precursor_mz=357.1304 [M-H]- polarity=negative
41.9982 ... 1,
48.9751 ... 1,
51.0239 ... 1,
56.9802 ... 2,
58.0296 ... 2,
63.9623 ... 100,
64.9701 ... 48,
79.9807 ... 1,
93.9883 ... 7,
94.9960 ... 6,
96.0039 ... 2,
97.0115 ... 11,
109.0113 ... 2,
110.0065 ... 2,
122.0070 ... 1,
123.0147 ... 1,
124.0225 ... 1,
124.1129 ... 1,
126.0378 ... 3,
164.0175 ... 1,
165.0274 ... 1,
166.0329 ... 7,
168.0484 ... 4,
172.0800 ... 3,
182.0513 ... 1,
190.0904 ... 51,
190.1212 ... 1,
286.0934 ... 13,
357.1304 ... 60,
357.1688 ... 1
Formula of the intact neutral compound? C16H26N2O3S2
Formula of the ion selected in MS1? C16H25N2O3S2-
What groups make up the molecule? amide, sulfonamide, thiophene, long alkyl chain
What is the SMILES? CC(=O)NCCc1ccc(S(=O)(=O)NC2CCCCCCC2)s1
MS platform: Orbitrap ID-X, MSn scans merged into one pseudo-MS2
Energy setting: stepped or merged NCE 20/30/40/45/60
